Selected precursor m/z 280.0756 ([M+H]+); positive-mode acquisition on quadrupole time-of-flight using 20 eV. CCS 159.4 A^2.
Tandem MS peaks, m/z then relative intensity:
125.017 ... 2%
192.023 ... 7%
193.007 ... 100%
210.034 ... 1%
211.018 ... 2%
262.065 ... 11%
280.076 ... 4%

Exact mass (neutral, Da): 279.0678. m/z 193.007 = C8H5N2O2S+. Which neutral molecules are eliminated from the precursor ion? H2O (water) to 262.065; C4H8O2 (C4H8O2) to 192.023. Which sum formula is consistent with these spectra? C12H13N3O3S. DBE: 8. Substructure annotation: amide; alcohol; thiazole; pyrimidine. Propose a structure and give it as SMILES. C=CC(CO)NC(=O)c1cnc2sc(C)cn2c1=O.
